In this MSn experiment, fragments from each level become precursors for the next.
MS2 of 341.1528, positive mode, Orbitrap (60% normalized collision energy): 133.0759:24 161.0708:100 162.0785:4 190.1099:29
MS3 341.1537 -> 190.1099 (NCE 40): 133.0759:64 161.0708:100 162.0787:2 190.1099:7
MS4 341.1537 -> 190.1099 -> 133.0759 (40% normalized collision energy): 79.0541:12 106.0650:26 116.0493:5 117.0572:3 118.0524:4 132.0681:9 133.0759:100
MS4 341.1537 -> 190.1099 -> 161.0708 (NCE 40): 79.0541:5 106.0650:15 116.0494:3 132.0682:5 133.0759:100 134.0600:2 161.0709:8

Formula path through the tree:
C16H25N2O4S+ -(C5H11O3S)-> C11H14N2O+ -(C3H5O)-> C8H9N2+
C16H25N2O4S+ -(C5H11O3S)-> C11H14N2O+ -(C2H5)-> C9H9N2O+
- Fragmented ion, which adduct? [M+H]+
- Anyone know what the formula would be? C16H24N2O4S
- What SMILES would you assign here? CCN1C(=O)CCc2cc(NS(=O)(=O)CCOC(C)C)ccc21
